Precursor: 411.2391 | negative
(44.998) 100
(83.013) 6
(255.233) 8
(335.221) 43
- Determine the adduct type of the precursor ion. [M+HCOO]-
- Candidate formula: C21H34O5
- Parent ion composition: C22H35O7-
- Interpreted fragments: 335.221 C20H31O4-, 83.013 C4H3O2-
- What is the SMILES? CC12CCC(O)CC1CCC1C2C(O)CC2(C)C1CCC2(O)C(=O)CO
- What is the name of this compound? Allotetrahydrocortisol
- Which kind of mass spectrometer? Orbitrap ID-X
- Energy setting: 30% (normalized)
